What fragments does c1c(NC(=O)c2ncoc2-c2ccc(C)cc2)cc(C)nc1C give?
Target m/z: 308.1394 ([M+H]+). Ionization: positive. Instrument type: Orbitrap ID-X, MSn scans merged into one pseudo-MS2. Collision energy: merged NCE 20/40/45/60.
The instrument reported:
peak_mz <- c(43.0179, 53.0386, 95.0491, 103.0542, 107.0730, 119.0492, 123.0917, 124.0757, 130.0651, 135.0917, 148.0758, 149.0710, 158.0601, 160.0758, 176.0708, 186.0552, 251.1421, 252.1500, 308.1396)
ab <- c(3, 6, 4, 18, 6, 14, 11, 51, 34, 3, 3, 56, 3, 5, 17, 3, 4, 4, 100)
